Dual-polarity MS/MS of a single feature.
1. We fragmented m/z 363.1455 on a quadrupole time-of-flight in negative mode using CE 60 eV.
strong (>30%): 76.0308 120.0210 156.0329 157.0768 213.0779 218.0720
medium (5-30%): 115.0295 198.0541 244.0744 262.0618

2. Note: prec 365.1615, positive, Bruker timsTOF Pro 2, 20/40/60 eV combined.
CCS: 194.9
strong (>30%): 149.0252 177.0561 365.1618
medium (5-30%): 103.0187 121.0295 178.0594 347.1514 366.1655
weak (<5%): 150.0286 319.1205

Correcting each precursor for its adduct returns 364.1528 from 363.1455 as [M-H]-; 364.1542 from 365.1615 as [M+H]+.
1. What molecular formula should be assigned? C20H20N4O3
2. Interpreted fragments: from the [M+H]+ precursor, 347.1514 C20H19N4O2+; 177.0561 C10H9O3+; 149.0252 C8H5O3+; 121.0295 C7H5O2+; 103.0187 C7H3O+
3. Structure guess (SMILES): CCOC(=O)c1ccc(C(=O)Nc2ccccc2-c2nc(CC)n[nH]2)cc1
